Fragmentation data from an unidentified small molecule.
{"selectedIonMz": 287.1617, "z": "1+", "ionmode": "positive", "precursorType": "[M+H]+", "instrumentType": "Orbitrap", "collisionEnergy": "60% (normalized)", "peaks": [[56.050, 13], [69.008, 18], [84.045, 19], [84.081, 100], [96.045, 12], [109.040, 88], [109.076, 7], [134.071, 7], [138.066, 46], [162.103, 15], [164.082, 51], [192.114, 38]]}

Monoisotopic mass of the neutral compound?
286.1542
State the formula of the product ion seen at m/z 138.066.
C6H8N3O+
Are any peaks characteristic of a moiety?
84.081 = tetrahydropyridinium (piperidine type)
So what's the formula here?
C14H18N6O
Ring/double-bond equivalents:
9
Top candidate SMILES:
Cc1cc(=O)[nH]c(N2CCCC(Nc3cnccn3)C2)n1
